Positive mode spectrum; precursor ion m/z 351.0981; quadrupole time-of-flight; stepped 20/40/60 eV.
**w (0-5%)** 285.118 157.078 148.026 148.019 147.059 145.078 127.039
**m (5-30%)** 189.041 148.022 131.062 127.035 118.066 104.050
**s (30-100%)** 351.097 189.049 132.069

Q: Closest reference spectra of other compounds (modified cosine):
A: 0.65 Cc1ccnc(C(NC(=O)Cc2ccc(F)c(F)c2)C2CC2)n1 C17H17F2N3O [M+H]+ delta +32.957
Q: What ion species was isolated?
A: [M+H]+
Q: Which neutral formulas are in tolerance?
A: C13H19ClF4O4 (+0.1 ppm), C12H11F5N6O (-1.8 ppm), C17H16F2N2O2S (+2.2 ppm), C9H13ClF2N10O (-6.3 ppm), C18H15N4O2P (-7.0 ppm); 117 CHNOPSFCl formulas within 10 ppm
Q: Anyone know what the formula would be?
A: C17H16F2N2O2S
Q: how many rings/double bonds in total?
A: 10
Q: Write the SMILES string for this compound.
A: N(CC)(c1ccc2[nH]ccc2c1)S(=O)(=O)Cc1c(F)cccc1F
